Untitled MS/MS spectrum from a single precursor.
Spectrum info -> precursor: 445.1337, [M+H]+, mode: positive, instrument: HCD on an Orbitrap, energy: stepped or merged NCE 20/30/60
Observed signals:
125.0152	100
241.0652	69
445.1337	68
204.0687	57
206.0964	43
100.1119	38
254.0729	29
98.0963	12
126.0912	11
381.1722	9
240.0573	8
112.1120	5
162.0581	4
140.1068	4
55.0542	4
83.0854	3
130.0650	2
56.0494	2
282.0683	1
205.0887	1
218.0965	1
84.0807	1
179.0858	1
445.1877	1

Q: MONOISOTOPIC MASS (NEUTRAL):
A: 444.1274
Q: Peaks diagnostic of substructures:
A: 125.0152 = chlorobenzyl
Q: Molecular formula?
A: C23H25ClN2O3S
Q: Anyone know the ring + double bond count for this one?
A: 12
Q: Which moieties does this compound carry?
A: amide, sulfone, benzene ring, indole, piperidine, aryl chloride
Q: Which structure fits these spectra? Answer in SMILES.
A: CC1CCN(C(=O)CS(=O)(=O)c2cn(Cc3ccccc3Cl)c3ccccc23)CC1
